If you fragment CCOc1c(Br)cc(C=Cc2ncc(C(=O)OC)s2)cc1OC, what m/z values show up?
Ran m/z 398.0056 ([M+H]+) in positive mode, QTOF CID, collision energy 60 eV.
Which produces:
Peak m/z  Abund
275.0254  1.000
353.9433  0.878
260.0380  0.713
247.0306  0.706
248.0372  0.677
307.9380  0.472
290.0479  0.468
232.0435  0.420
